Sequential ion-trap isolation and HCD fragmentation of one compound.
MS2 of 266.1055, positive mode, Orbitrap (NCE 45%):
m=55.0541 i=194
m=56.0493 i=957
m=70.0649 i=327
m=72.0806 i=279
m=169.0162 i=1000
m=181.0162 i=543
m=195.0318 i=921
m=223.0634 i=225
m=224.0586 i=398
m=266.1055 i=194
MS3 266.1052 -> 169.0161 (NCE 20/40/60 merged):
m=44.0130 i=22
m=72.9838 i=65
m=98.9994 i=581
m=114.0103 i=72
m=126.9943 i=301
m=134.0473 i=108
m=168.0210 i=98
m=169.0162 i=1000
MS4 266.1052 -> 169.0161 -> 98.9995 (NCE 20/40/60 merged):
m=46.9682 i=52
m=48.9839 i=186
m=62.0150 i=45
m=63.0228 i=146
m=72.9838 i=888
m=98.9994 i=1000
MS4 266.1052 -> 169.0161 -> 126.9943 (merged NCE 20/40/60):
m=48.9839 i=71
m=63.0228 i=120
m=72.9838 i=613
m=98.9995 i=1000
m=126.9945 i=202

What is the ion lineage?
C13H17ClN3O+ -(C6H11N)-> C7H6ClN2O+ -(CH2N2)-> C6H4ClO+
Adduct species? [M+H]+
Q: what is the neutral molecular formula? C13H16ClN3O
Resolved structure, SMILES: Clc1ccc2oc(N3CCNC(C)CC3)nc2c1
